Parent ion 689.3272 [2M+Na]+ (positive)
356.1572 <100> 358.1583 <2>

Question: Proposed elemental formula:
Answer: C17H23N3O4
Question: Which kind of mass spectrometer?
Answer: Bruker timsTOF Pro 2
Question: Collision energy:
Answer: 20/40/60 eV combined
Question: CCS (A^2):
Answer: 260.3
